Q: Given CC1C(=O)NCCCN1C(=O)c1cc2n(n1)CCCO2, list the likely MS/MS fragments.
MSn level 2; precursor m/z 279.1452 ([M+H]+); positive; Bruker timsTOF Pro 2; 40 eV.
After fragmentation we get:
- 84.0810  6.5
- 130.0869  3.4
- 150.0670  10.9
- 151.0510  100.0
- 180.0771  4.7
- 208.1092  16.3
- 279.1458  2.1
CCS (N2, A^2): 161.6
